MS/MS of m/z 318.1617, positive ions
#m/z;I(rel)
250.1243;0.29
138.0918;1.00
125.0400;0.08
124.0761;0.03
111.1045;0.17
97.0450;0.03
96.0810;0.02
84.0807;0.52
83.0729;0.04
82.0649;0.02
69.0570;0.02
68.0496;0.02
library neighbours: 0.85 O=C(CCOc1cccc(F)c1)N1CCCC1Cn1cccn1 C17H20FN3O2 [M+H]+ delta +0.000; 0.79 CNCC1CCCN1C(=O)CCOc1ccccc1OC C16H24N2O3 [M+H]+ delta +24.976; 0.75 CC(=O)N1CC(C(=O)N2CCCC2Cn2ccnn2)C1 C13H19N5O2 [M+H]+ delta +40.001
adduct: [M+H]+
formula: C17H20FN3O2
fragments: 250.1243 C14H17FNO2+, 138.0918 C8H12NO+, 84.0807 C5H10N+
smiles: O=C(CCOc1ccc(F)cc1)N1CCCC1Cn1cccn1
name: 3-(4-fluorophenoxy)-1-{2-[(1H-pyrazol-1-yl)methyl]pyrrolidin-1-yl}propan-1-one
instrument: Bruker timsTOF Pro 2
collision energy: 40 eV
ccs: 168.9
